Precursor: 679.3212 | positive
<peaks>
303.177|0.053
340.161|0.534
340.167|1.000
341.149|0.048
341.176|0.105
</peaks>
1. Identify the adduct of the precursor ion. [2M+H]+
2. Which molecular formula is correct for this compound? C19H21N3O3
3. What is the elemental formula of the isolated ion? C38H43N6O6+
4. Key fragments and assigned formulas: 340.167 C19H22N3O3+
5. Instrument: Bruker timsTOF Pro 2
6. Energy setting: 20 eV
